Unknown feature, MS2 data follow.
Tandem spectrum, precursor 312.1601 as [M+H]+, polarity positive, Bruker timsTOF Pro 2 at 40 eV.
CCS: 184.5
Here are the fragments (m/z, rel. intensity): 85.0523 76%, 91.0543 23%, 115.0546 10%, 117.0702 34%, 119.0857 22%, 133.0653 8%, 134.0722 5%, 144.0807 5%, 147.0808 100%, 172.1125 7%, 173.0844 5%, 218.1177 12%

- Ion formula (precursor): C19H22NO3+
- Fragment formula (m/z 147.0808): C10H11O+
- Neutral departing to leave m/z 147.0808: C9H11NO2
- Formula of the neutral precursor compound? C19H21NO3
- What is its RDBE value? 10
- Predicted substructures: amide; benzene ring
- Write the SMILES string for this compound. O=C(COc1ccc2c(c1)CCC2)NCCOc1ccccc1
